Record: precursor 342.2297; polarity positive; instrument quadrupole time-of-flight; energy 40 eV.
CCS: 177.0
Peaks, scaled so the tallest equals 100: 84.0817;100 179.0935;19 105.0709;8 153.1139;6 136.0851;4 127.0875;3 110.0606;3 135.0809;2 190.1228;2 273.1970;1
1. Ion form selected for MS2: [M+H]+
2. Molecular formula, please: C19H27N5O
3. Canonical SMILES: Cc1ccc(C(C)(C)CNC(=O)N2CCCC(n3cncn3)C2)cc1
4. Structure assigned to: N-[2-methyl-2-(4-methylphenyl)propyl]-3-(1H-1,2,4-triazol-1-yl)piperidine-1-carboxamide
